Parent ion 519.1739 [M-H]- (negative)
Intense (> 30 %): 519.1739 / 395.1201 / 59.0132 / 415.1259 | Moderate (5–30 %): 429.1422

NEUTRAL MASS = 520.1821
CANDIDATE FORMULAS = C16H29Cl2F3N10O2 (+1.5 ppm), C26H27F3N2O6 (-1.8 ppm), C15H32ClF2N10O2PS (-2.5 ppm), C26H33ClN2O5S (+2.5 ppm), C15H30ClF5N6O6 (-4.6 ppm); 221 CHNOPSFCl formulas within 5 ppm
FORMULA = C26H27F3N2O6
FRAGMENTS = 59.0132 C2H3O2-
SMILES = CC(C)(CO)c1cc2cc(NC(=O)C3(c4ccc5c(c4)OC(F)(F)O5)CC3)c(F)cc2n1CC(O)CO
NAME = Tezacaftor
INSTRUMENT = Orbitrap ID-X
COLLISION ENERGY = NCE 20
